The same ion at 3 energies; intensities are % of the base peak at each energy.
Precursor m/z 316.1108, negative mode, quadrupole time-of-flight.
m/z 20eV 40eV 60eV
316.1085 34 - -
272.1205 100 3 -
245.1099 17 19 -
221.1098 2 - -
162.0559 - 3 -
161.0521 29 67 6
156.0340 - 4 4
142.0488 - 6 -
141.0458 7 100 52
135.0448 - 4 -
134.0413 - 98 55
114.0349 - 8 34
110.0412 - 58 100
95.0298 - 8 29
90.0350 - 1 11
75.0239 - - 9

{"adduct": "[M-H]-", "fragments": "272.1205 C15H15FN3O-, 161.0521 C9H6FN2-, 141.0458 C9H5N2-, 95.0298 C6H4F-, 90.0350 C6H4N-", "formula": "C16H16FN3O3", "name": "2-{1-[1-(2-fluorophenyl)-1H-pyrazole-4-carbonyl]pyrrolidin-2-yl}acetic acid", "smiles": "O=C(O)CC1CCCN1C(=O)c1cnn(-c2ccccc2F)c1"}
